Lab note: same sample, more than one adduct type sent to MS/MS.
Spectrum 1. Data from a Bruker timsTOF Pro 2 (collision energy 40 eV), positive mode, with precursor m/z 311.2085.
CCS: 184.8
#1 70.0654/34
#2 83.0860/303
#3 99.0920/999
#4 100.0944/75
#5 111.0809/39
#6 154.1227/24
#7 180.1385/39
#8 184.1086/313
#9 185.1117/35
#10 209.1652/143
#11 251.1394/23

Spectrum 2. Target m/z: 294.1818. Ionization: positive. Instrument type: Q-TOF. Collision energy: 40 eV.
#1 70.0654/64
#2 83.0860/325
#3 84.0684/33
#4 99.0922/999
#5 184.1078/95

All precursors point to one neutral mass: 310.2012 from 311.2085 as [M+H]+; 310.2011 from 294.1818 as [M+H-NH3]+.
FORMULA	C15H26N4O3
FRAGMENTS	from the [M+H-NH3]+ precursor, 184.1078 C8H14N3O2+; 99.0922 C5H11N2+; 84.0684 C4H8N2+; 83.0860 C6H11+; 70.0654 C4H8N+
SMILES	NC(=O)NC(=O)CCN1CCN(C(=O)CC2CCCC2)CC1
